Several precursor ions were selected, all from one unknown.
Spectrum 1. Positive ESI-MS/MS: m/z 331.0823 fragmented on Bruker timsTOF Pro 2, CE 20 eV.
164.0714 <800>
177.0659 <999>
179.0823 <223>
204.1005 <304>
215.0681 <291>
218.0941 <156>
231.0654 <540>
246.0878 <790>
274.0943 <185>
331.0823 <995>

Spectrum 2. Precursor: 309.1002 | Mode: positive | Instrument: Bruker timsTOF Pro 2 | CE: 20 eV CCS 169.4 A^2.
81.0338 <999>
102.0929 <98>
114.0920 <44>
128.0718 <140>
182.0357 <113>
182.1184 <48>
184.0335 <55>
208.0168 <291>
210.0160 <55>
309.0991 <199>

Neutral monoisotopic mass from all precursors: 308.0931 from 331.0823 as [M+Na]+, 308.0929 from 309.1002 as [M+H]+.
{"formula": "C15H17ClN2O3", "fragments": "from the [M+Na]+ precursor, 231.0654 C11H13ClN2Na+; 215.0681 C11H12NaO3+; 204.1005 C10H15NNaO2+; 177.0659 C9H9N2O2+; 164.0714 C9H10NO2+", "smiles": "O=C(c1cc(Cl)c[nH]1)N(Cc1ccco1)CC1CCCO1", "name": "4-chloro-N-[(furan-2-yl)methyl]-N-[(oxolan-2-yl)methyl]-1H-pyrrole-2-carboxamide"}
